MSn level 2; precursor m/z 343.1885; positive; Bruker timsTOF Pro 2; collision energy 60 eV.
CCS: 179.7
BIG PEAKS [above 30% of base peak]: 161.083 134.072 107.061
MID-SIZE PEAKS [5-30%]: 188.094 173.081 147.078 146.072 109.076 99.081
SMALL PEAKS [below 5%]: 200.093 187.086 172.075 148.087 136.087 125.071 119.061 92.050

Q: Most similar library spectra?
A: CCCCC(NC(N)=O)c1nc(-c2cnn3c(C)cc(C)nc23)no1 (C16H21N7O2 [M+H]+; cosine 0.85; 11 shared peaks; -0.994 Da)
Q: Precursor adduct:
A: [M+H]+
Q: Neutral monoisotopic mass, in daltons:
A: 342.1804
Q: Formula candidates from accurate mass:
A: C15H31ClO6 (+0.9 ppm), C17H22N6O2 (+2.3 ppm), C14H23F5N4 (-9.0 ppm); 46 CHNOPSFCl formulas within 10 ppm
Q: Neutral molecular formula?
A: C17H22N6O2
Q: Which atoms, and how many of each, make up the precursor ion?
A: C17H23N6O2+
Q: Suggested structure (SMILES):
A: Cc1cc(C)n2ncc(-c3noc(CNC(=O)CC(C)(C)C)n3)c2n1
Q: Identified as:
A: N-[(3-{5,7-dimethylpyrazolo[1,5-a]pyrimidin-3-yl}-1,2,4-oxadiazol-5-yl)methyl]-3,3-dimethylbutanamide
